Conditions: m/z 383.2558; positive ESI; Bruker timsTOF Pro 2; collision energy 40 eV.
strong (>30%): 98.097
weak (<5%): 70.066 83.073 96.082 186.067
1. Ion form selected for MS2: [M+H]+
2. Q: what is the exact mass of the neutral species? 382.2481
3. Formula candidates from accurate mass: C21H30N6O (+1.1 ppm), C21H35FN2OS (+8.1 ppm), C13H31FN8O4 (+8.6 ppm); 37 CHNOPSFCl formulas within 10 ppm
4. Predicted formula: C21H30N6O
5. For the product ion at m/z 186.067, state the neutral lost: C11H23N3
6. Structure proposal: Cc1cc(-n2cncn2)ccc1C(=O)NC1CCN(C2CCN(C)CC2)CC1
